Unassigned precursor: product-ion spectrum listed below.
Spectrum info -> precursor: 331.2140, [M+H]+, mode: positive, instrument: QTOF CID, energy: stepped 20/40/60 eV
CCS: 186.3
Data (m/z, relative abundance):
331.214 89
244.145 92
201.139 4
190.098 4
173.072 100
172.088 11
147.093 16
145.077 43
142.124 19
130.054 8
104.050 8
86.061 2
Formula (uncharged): C18H26N4O2. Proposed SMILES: Cc1nc2ccc(C(=O)NC(C)(C)CN3CCOCC3)cc2n1C. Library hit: 1,2-dimethyl-N-[2-methyl-1-(morpholin-4-yl)propan-2-yl]-1H-1,3-benzodiazole-6-carboxamide.
